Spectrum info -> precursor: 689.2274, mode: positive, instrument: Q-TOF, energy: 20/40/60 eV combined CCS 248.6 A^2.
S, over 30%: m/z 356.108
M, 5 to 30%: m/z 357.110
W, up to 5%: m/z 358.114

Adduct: [2M+Na]+
Formula: C15H18F3NO4
